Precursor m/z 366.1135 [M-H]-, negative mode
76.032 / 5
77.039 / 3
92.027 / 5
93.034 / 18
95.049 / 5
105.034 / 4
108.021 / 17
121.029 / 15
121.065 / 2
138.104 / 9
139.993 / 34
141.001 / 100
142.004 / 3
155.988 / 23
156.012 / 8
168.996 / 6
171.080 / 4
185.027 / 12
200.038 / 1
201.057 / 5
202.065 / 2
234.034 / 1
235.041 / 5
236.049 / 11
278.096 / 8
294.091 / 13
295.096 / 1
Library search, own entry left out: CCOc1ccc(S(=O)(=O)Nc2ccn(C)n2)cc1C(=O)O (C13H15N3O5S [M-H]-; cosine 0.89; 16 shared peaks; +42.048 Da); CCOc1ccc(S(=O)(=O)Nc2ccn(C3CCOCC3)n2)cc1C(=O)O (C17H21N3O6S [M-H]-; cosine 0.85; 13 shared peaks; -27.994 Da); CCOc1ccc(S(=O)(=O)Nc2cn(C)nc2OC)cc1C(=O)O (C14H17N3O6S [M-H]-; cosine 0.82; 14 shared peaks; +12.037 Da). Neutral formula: C16H21N3O5S. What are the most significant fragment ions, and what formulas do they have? 155.988 C4H2N3O2S-, 141.001 C6H5O2S-, 139.993 C4H2N3OS-. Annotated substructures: carboxylic acid; sulfonamide; benzene ring; pyrazole. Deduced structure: CCOc1ccc(S(=O)(=O)Nc2cc(C)n(C(C)C)n2)cc1C(=O)O. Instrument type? Bruker timsTOF Pro 2. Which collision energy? 40 eV. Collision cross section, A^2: 178.5.
